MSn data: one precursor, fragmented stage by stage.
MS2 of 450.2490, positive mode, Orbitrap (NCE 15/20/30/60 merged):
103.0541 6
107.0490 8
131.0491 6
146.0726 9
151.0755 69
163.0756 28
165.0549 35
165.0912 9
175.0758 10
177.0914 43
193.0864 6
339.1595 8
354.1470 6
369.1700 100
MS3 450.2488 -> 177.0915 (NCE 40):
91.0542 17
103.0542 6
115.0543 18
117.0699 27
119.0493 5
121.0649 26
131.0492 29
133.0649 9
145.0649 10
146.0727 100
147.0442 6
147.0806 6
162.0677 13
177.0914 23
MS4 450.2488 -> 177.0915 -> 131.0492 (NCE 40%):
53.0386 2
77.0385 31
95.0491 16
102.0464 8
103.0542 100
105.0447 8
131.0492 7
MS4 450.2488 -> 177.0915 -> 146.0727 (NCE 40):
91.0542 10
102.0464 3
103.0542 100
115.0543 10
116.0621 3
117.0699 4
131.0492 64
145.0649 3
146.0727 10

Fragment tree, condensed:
C24H36NO7+ -(C13H23NO5)-> C11H13O2+ -(C2H6O)-> C9H7O+
C24H36NO7+ -(C13H23NO5)-> C11H13O2+ -(CH3O)-> C10H10O+
Question: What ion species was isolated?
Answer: [M+NH4]+
Question: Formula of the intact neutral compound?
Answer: C24H32O7
Question: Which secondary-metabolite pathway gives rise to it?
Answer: Shikimates and Phenylpropanoids / Lignans
Question: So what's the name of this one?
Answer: Niranthin
Question: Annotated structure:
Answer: COCC(Cc1ccc(OC)c(OC)c1)C(COC)Cc1cc(OC)c2c(c1)OCO2
